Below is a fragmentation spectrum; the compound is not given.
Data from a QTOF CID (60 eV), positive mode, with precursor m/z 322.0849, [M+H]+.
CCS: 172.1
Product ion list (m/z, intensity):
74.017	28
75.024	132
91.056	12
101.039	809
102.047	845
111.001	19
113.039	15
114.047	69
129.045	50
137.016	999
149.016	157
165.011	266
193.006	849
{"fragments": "193.006 C10H6ClO2+; 165.011 C9H6ClO+; 137.016 C8H6Cl+; 102.047 C8H6+; 101.039 C8H5+", "formula": "C16H16ClNO4", "rdbe": "9", "smiles": "C(=O)(c1oc2c(Cl)cccc2c1C)N1CCC(C)(C(=O)O)C1"}
